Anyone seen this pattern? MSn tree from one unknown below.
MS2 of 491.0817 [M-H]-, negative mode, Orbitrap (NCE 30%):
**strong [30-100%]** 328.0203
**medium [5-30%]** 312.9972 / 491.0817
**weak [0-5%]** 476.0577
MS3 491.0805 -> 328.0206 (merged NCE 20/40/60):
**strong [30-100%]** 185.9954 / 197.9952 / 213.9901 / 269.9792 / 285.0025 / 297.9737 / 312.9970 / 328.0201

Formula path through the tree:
C22H19O13- -(C6H11O5)-> C16H8O8-
formula: C22H20O13
class: Phenylpropanoids and polyketides > Tannins > Hydrolyzable tannins
smiles: COc1c(O)cc2c(=O)oc3c(OC)c(OC4OC(CO)C(O)C(O)C4O)cc4c(=O)oc1c2c34
name: 3,3'-Di-O-Methylellagic Acid 4'-Glucoside
